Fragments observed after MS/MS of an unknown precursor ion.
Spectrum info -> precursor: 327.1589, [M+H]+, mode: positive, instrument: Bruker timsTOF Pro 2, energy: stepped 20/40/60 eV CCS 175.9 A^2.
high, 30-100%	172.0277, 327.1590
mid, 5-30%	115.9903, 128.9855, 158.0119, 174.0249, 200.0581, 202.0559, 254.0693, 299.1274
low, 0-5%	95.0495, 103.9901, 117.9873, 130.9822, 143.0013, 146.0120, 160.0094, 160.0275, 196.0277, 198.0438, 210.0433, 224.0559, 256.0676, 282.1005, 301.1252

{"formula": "C15H23ClN4O2", "smiles": "CCOc1nc(N2CC3COCC3(CN(C)C)C2)ncc1Cl"}
